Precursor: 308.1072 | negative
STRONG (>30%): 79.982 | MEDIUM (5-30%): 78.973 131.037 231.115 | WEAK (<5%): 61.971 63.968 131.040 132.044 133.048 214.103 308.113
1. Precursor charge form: [M-H]-
2. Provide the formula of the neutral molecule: C14H19N3O3S
3. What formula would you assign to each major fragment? 131.037 C8H5NO-, 79.982 H2NO2S-, 78.973 HNO2S-, 61.971 NOS-
4. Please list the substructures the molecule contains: methoxy; tertiary amine; nitrile; sulfonamide; benzene ring; piperidine
5. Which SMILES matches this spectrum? COc1cc(CN2CCCC(S(N)(=O)=O)C2)ccc1C#N
6. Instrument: Bruker timsTOF Pro 2
7. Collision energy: 40 eV
8. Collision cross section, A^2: 170.0
